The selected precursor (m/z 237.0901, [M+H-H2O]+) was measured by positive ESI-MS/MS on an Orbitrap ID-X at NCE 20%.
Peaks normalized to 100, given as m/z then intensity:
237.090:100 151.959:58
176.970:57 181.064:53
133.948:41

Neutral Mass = 254.0943
Formula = C16H14O3
Rdbe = 10
Name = fenbufen
Smiles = O=C(O)CCC(=O)c1ccc(-c2ccccc2)cc1
